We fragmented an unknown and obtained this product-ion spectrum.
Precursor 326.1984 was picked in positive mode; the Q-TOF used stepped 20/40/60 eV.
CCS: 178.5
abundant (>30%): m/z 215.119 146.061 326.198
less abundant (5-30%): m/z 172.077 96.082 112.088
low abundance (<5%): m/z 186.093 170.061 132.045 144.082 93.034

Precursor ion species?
[M+H]+
What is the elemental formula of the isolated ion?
C18H24N5O+
The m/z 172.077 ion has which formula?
C11H10NO+
Molecular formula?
C18H23N5O
rdbe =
10
Predicted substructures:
tertiary amine; benzene ring; piperidine
Suggested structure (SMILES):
C1CCC(c2nc3ccccc3o2)CN1Cc1nnc(CC)n1C
